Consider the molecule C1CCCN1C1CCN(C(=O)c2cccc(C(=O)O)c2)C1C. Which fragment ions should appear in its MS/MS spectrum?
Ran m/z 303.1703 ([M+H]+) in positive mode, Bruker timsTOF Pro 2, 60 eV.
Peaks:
> 70.066 2
> 75.023 4
> 93.034 12
> 103.018 7
> 121.029 100
> 138.128 6
> 149.025 65
Ion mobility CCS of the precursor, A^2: 172.3
